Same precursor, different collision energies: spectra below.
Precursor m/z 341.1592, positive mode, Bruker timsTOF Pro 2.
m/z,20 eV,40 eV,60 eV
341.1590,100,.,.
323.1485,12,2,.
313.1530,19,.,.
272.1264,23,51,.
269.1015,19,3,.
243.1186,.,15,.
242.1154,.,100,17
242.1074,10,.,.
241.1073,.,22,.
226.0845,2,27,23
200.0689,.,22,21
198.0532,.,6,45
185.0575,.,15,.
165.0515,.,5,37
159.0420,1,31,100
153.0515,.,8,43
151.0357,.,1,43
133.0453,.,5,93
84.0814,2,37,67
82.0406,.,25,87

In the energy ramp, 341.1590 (C16H20F3N4O+) starts as the base peak and 159.0420 (C8H6F3+) ends as it.
Adduct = [M+H]+
Fragments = 323.1485 C16H18F3N4+, 272.1264 C14H17F3NO+, 269.1015 C12H12F3N4+, 242.1154 C13H15F3N+, 226.0845 C12H11F3N+, 200.0689 C10H9F3N+, 198.0532 C10H7F3N+, 185.0575 C10H8F3+
Formula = C16H19F3N4O
Smiles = CC1(C)CN(Cc2c[nH]nn2)CC(c2cccc(C(F)(F)F)c2)O1
Name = 2,2-dimethyl-4-[(1H-1,2,3-triazol-4-yl)methyl]-6-[3-(trifluoromethyl)phenyl]morpholine
